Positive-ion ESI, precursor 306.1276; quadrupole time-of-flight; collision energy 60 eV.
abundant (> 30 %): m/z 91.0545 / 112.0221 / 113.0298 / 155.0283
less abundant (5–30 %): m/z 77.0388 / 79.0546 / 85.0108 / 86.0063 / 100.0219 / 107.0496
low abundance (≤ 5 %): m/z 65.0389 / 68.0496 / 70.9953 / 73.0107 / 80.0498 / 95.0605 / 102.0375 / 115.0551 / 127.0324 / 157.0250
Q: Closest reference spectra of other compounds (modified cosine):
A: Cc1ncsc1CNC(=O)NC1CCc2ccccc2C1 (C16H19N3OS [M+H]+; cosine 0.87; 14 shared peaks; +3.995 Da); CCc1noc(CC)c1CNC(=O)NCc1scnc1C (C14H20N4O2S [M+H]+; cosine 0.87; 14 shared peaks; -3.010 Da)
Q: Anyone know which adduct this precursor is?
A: [M+H]+
Q: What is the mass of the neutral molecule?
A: 305.1198
Q: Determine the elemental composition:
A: C15H19N3O2S
Q: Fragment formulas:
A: 155.0283 C6H7N2OS+, 113.0298 C5H7NS+, 91.0545 C7H7+
Q: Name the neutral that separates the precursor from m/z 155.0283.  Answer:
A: C9H13NO
Q: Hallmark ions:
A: 91.0545 = benzyl/tropylium; 77.0388 = phenyl
Q: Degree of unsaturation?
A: 8
Q: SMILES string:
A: O(CC)c1ccccc1CNC(=O)NCc1scnc1C
